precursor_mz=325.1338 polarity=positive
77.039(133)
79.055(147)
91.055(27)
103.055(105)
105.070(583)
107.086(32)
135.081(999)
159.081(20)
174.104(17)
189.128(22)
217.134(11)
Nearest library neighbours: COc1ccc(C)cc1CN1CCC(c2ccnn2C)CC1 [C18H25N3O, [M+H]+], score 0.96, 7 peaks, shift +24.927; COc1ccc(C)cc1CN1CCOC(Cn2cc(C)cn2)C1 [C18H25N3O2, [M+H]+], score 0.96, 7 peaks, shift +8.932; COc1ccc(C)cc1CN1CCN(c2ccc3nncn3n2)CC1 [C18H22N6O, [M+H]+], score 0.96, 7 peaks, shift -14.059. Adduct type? [M+H]+. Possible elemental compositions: C14H20N4O3S (+2.8 ppm), C20H21O2P (-4.3 ppm), C10H20N4O8 (-4.9 ppm), C16H18F2N2O3 (-6.2 ppm), C13H24O7S (+6.9 ppm); 49 CHNOPSFCl formulas within 10 ppm. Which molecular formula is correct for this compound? C14H20N4O3S. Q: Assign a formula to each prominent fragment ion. 135.081 C9H11O+, 105.070 C8H9+, 103.055 C8H7+, 79.055 C6H7+, 77.039 C6H5+. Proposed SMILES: COc1cccc(Cn2nnc(C(C)(C)S(C)(=O)=O)n2)c1C. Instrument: Bruker timsTOF Pro 2. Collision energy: 20/40/60 eV combined. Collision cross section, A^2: 176.1.
